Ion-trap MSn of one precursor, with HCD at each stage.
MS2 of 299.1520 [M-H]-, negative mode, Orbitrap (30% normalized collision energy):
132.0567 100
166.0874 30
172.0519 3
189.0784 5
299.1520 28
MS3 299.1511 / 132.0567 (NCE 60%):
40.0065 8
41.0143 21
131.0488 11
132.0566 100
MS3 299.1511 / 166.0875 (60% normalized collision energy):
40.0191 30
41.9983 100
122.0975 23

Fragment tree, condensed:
C16H19N4O2-, minus C9H13NO2 gives C7H6N3-
C16H19N4O2-, minus C7H7N3 gives C9H12NO2-
MolecularFormula: C16H20N4O2. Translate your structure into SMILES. O=C(CNC(=O)C1CCCCC1)Nc1nc2ccccc2[nH]1.
